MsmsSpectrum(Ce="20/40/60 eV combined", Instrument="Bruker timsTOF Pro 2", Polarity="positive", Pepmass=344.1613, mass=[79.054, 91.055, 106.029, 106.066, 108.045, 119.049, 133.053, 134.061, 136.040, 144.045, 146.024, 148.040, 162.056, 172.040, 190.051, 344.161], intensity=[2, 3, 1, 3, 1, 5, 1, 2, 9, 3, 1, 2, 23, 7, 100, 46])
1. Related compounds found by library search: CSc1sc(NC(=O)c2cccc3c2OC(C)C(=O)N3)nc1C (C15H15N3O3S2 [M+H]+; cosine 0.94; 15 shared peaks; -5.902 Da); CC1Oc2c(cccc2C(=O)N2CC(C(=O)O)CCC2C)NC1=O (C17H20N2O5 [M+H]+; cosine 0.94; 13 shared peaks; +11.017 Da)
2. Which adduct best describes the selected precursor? [M+H]+
3. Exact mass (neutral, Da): 343.1532
4. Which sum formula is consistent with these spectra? C18H21N3O4
5. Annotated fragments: 190.051 C10H8NO3+, 172.040 C10H6NO2+, 162.056 C9H8NO2+, 136.040 C7H6NO2+, 119.049 C8H7O+
6. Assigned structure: CC1Oc2c(cccc2C(=O)N2CCC(N3CCCC3=O)C2)NC1=O
7. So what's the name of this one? 2-methyl-8-{2-oxo-[1,3'-bipyrrolidine]-1'-carbonyl}-3,4-dihydro-2H-1,4-benzoxazin-3-one
